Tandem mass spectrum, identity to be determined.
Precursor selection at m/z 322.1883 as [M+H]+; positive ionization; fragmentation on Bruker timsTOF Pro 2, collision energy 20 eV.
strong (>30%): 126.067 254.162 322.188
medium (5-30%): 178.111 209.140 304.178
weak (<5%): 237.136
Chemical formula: C15H23N5O3. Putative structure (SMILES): Cn1nc(CN2CCCCC(NC(=O)C3CC3)C2=O)n(C)c1=O.
